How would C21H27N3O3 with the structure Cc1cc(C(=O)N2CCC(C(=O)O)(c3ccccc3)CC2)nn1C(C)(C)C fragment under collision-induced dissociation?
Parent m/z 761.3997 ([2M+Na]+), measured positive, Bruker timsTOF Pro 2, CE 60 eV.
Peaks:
205.095,6 | 336.133,8 | 392.196,100
